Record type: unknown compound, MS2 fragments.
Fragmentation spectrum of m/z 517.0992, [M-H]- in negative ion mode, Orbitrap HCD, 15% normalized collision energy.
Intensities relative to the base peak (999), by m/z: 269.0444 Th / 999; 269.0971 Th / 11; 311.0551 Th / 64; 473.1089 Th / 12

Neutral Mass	518.1060
Precursor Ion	C24H21O13-
Fragments	311.0551 C17H11O6-; 269.0444 C15H9O5-
Formula	C24H22O13
Rdbe	14
Class	Phenylpropanoids and polyketides > Flavonoids
Np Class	Shikimates and Phenylpropanoids; Flavonoids
Groups	carboxylic acid; ester; phenol; alcohol; glycoside; benzene ring
Smiles	O=C(O)CC(=O)OCC1OC(Oc2cc(O)c3c(=O)cc(-c4ccc(O)cc4)oc3c2)C(O)C(O)C1O
Name	6''-Malonylcosmosiin
